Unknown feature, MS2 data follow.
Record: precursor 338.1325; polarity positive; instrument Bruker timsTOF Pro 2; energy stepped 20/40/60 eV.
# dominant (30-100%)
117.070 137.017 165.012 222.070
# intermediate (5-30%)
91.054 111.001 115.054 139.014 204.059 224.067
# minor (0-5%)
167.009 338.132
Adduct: [M+H]+
Neutral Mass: 337.1249
Diagnostic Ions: 91.054 = benzyl/tropylium
Formula: C19H19N3OS
Smiles: O=C(Cc1cn2ccsc2n1)N(C1CC1)C1CCc2ccccc21
